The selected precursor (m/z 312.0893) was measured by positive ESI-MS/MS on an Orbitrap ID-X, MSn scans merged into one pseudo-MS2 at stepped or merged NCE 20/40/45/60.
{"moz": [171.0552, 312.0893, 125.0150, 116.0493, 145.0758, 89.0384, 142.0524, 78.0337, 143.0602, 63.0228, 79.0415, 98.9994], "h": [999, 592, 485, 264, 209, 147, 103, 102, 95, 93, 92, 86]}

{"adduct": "[M+H]+", "formula": "C17H14ClN3O", "precursor_ion": "C17H15ClN3O+", "fragments": "171.0552 C10H7N2O+; 145.0758 C9H9N2+; 143.0602 C9H7N2+; 142.0524 C9H6N2+; 125.0150 C7H6Cl+; 116.0493 C8H6N+; 89.0384 C7H5+; 78.0337 C5H4N+", "smiles": "O=C(NCc1cccc(Cl)c1)c1cccn1-c1cccnc1", "name": "N-[(3-CHLOROPHENYL)METHYL]-1-(PYRIDIN-3-YL)-1H-PYRROLE-2-CARBOXAMIDE"}
